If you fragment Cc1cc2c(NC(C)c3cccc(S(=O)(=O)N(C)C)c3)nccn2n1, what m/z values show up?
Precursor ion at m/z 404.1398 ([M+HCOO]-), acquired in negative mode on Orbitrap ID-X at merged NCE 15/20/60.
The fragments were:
{"mz": [358.1340, 108.0119, 44.9977, 106.0406, 299.0602, 147.0670, 64.9698, 235.0982, 63.9619, 253.1089, 132.0562, 173.0827],
 "intensity": [999, 207, 141, 140, 105, 103, 65, 51, 49, 36, 30, 25],
 "assignment": ["C17H20N5O2S-", "C2H6NO2S-", "", "", "C14H11N4O2S-", "C7H7N4-", "HO2S-", "", "O2S-", "", "C7H6N3-", "C9H9N4-"]}
